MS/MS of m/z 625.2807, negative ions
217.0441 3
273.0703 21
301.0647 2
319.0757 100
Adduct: [2M-H]-. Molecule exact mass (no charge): 313.1426. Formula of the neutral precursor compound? C17H19N3O3. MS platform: Bruker timsTOF Pro 2. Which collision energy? stepped 20/40/60 eV. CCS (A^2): 250.4.
